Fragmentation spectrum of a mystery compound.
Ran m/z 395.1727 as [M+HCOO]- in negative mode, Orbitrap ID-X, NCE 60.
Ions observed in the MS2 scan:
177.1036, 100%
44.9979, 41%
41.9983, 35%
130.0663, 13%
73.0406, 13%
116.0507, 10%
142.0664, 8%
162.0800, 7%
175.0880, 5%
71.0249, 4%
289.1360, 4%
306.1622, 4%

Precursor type [M+HCOO]-; M(neutral) = 395.1727 - 44.9982 = 350.1745 Da.
Mass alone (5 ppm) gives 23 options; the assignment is C20H22N4O2, error +0.6 ppm, RDBE 12.
Diagnostic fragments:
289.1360 C19H17N2O-, loss of C2H6N2O3
177.1036 C10H13N2O-, loss of C11H10N2O3
175.0880 C10H11N2O-, loss of C11H12N2O3
142.0664 C10H8N-, loss of C11H15N3O4
130.0663 C9H8N-, loss of C12H15N3O4
116.0507 C8H6N-, loss of C13H17N3O4
73.0406 C2H5N2O-, loss of C19H18N2O3
71.0249 C2H3N2O-, loss of C19H20N2O3
41.9983 CNO-, loss of C20H23N3O3; cyanate
Fragment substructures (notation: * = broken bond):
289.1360 *C(Cc1c[nH]c2ccccc12)C(=O)NC(C)c1ccccc1
177.1036 *NC(*)C(=O)NC(C)c1ccccc1
175.0880 *NC(*)C(=O)NC(C)c1ccccc1
142.0664 *C(*)Cc1c[nH]c2ccccc12
Match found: C20H22N4O2 / c1ccc(C(C)NC(=O)C(Cc2c[nH]c3ccccc23)NC(N)=O)cc1
